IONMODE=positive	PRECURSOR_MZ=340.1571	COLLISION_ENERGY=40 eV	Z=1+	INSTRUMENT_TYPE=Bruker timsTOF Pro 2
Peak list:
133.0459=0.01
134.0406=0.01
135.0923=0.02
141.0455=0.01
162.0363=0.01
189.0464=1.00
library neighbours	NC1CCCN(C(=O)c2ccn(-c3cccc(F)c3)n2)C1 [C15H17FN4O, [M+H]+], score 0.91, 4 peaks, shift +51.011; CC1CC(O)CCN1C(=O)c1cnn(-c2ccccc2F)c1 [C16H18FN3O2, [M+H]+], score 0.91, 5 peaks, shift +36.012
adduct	[M+H]+
candidate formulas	C18H18FN5O (+0.8 ppm), C7H21ClF3N9O (-3.4 ppm), C10H25N7O2S2 (-3.8 ppm), C18H21N5S (-5.7 ppm); 43 CHNOPSFCl formulas within 10 ppm
formula	C18H18FN5O
fragments	189.0464 C10H6FN2O+
smiles	Cn1cc(C2CCCN2C(=O)c2cnn(-c3ccccc3F)c2)cn1
